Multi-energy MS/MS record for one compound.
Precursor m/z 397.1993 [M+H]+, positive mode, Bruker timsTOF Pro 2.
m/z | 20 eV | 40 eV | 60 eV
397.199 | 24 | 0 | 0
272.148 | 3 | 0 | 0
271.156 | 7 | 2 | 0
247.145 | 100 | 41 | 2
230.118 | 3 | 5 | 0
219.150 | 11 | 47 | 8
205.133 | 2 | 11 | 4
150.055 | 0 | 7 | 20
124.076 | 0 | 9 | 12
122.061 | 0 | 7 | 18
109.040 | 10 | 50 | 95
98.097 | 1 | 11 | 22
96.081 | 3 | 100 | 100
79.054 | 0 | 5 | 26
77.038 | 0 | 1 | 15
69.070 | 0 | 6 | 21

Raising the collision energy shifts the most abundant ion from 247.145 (C14H19N2O2+) to 96.081 (C6H10N+).
Question: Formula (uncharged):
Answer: C20H24N6O3
Question: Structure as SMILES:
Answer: Cn1cc(-c2nc(C3CCCCCN3C(=O)c3noc4c3CCCC4)no2)cn1
